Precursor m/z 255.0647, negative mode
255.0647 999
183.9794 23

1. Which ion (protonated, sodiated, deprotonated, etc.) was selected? [M-H]-
2. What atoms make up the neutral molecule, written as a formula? C10H13ClN4O2
3. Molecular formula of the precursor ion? C10H12ClN4O2-
4. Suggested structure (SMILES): O=c1[nH]c(=O)n(CCCCC)c2nc(Cl)[nH]c12
5. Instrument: Orbitrap ID-X
6. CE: 20% (normalized)
